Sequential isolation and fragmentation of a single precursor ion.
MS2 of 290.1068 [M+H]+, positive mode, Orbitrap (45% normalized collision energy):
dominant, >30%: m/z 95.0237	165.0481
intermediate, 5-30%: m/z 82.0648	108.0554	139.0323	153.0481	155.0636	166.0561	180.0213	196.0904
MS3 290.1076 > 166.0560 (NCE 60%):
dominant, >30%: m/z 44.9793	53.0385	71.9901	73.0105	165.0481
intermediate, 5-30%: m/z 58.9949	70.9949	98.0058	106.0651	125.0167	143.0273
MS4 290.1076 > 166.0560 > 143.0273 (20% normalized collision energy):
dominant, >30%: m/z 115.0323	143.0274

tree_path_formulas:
C13H16N5OS+ -(C5H6N3O)-> C8H10N2S+
formula	C13H15N5OS
smiles	Cc1cn2c(CN(C)C(=O)c3cn[nH]c3)c(C)nc2s1
